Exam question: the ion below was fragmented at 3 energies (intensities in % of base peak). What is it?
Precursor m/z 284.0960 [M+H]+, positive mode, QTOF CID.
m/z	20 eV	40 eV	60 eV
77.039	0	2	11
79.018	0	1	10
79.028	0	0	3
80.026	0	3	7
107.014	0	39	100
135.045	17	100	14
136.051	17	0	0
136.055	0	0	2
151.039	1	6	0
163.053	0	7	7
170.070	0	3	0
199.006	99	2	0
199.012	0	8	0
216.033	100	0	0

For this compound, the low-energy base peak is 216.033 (C8H10NO4S+) and the high-energy base peak is 107.014 (C6H3O2+).
{"fragments": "216.033 C8H10NO4S+; 199.006 C8H7O4S+; 136.051 C8H8O2+; 135.045 C8H7O2+; 107.014 C6H3O2+; 79.018 C5H3O+; 77.039 C6H5+", "formula": "C13H17NO4S", "smiles": "O=S(=O)(NC1CCCC1)c1ccc2c(c1)OCCO2", "name": "N-cyclopentyl-2,3-dihydro-1,4-benzodioxine-6-sulfonamide"}
